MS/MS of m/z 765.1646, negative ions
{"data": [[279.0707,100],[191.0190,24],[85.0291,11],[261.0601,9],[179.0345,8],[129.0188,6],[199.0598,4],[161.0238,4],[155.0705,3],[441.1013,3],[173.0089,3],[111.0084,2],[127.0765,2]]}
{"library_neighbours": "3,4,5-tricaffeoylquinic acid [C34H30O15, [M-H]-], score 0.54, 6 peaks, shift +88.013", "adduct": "[M-H]-", "neutral_mass": "766.1745", "formula": "C37H34O18", "fragments": "199.0598 C9H11O5-; 179.0345 C9H7O4-; 161.0238 C9H5O3-; 129.0188 C5H5O4-; 85.0291 C4H5O2-", "diagnostic_ions": "179.0345 = caffeate", "smiles": "C(OC(=O)C=Cc1ccc(O)c(O)c1)(C(OC(=O)C(C)C)C(=O)O)C(OC(=O)C=Cc1ccc(O)c(O)c1)C(OC(=O)C=Cc1ccc(O)c(O)c1)C(=O)O", "instrument": "Orbitrap ID-X", "collision_energy": "30% (normalized)"}
